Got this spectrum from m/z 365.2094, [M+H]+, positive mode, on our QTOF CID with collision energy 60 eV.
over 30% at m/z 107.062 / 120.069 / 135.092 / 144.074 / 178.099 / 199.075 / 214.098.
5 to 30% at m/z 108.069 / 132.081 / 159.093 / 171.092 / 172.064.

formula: C20H24N6O
smiles: Cc1ccc(-n2cc(NC(=O)N3CCC(c4ncc[nH]4)CC3)cn2)c(C)c1
